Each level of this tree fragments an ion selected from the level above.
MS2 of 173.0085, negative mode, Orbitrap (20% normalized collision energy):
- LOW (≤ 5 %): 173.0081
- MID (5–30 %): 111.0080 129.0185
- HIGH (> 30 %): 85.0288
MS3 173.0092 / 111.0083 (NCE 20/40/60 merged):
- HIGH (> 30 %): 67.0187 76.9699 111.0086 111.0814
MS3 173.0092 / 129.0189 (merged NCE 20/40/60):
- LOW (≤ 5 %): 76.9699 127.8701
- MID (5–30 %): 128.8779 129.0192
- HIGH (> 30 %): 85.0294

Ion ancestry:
C6H5O6-, minus CH2O3 gives C5H3O3-
C6H5O6-, minus CO2 gives C5H5O4-
So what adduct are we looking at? [M-H]-
Suggest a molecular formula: C6H6O6
Can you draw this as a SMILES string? O=C(O)C=C(CC(=O)O)C(=O)O
Assigned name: cis-Aconitic acid
